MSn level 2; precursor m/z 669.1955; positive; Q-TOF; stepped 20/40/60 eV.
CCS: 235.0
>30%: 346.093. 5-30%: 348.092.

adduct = [2M+Na]+
formula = C15H18ClN3O3
